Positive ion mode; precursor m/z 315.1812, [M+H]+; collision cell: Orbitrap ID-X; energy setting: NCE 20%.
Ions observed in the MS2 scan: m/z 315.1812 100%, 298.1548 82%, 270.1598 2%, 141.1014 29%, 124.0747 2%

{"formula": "C17H22N4O2", "smiles": "NC(=O)C1CCN(CC(=O)N2N=CCC2c2ccccc2)CC1"}
